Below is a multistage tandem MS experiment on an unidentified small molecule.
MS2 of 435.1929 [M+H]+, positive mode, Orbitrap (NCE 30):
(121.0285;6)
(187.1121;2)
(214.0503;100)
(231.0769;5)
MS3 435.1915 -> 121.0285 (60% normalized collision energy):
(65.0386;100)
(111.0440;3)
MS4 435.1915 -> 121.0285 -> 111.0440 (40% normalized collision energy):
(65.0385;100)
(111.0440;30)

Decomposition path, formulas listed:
C25H27N2O5+ -(C18H22N2O3)-> C7H5O2+
1. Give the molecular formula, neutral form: C25H26N2O5
2. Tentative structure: COc1ccc(C2(CNC(=O)c3ccc(NC(=O)c4ccco4)cc3)CCOCC2)cc1
3. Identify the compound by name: JW 55
